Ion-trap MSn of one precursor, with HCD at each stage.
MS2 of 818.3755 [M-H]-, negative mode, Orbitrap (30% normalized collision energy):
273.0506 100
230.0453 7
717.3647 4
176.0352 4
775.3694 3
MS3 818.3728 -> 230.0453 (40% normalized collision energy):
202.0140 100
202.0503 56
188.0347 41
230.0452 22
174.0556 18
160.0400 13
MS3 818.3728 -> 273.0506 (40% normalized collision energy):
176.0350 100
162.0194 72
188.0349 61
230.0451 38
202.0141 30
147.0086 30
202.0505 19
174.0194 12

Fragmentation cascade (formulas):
C42H48N11O7- -(C30H40N10O3)-> C12H8NO4-
C42H48N11O7- -(C29H39N9O2)-> C13H9N2O5-
formula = C42H49N11O7
name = BSJ-04-132
smiles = CN(C)C(=O)c1cc2cnc(Nc3ccc(N4CCN(CCCCNC(=O)COc5cccc6c5C(=O)N(C5CCC(=O)NC5=O)C6=O)CC4)cn3)nc2n1C1CCCC1
